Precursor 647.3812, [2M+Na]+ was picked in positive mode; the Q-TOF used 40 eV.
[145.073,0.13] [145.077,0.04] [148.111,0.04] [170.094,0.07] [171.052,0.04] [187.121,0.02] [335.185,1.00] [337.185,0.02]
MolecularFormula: C18H24N4O. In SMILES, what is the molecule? CCCNc1ccc(CNC(=O)NC(C)c2ccccn2)cc1. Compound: 3-{[4-(propylamino)phenyl]methyl}-1-[1-(pyridin-2-yl)ethyl]urea.
